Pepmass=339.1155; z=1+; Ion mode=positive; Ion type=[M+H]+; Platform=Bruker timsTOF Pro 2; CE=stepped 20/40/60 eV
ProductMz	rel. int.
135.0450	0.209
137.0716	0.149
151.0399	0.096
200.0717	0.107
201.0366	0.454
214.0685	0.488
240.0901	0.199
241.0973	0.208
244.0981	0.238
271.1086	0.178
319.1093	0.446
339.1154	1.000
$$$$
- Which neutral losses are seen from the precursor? FH (hydrogen fluoride) to 319.1093
- Predicted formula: C16H16F2N2O4
- Report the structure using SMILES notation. COc1ccc(N(C)C(=O)c2ccc(OC)c(OC(F)F)c2)cn1
